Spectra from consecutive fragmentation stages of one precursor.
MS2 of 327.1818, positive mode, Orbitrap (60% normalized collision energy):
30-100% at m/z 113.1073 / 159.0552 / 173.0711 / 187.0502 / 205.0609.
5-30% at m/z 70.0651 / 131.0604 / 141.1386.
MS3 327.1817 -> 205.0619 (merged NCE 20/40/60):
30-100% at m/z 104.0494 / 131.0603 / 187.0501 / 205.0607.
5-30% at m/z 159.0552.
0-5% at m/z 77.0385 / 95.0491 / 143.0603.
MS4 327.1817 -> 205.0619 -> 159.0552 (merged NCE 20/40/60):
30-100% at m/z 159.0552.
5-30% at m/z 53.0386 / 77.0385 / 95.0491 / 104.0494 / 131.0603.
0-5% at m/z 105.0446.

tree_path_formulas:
C18H23N4O2+ -(C5H16NO2)-> C13H7N3+
ADDUCT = [M+H]+
FORMULA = C18H22N4O2
SMILES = c1(C(=O)N2CCC(N3CCCC3)C2)c[nH]c2nc(C)ccc2c1=O
